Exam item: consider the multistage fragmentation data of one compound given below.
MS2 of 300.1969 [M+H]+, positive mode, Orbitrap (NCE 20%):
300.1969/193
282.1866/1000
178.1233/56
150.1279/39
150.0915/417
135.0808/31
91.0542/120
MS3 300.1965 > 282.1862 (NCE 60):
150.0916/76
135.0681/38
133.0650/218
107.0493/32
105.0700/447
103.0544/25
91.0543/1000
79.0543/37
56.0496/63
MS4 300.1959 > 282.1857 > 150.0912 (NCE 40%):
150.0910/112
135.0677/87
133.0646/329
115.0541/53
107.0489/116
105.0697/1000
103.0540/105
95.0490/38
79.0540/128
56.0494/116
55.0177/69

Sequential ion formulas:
C19H26NO2+ -(H2O)-> C19H24NO+ -(C10H12)-> C9H12NO+
Question: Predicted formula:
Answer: C19H25NO2
Question: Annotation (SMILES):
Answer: CC(CCc1ccccc1)NC(C)C(O)c1ccc(O)cc1
Question: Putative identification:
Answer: Lopac-N-153
